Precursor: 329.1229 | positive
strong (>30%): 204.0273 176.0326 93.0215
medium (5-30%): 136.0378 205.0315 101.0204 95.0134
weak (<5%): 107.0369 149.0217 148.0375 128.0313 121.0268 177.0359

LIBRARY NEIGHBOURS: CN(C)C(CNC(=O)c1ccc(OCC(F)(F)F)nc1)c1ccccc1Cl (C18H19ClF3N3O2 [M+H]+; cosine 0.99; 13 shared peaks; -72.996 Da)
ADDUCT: [M+H]+
FORMULA: C14H15F3N4O2
SMILES: FC(F)(F)COc1ccc(C(=O)NCCCn2ccnc2)cn1
INSTRUMENT: Bruker timsTOF Pro 2
COLLISION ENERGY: 60 eV
CCS: 179.4
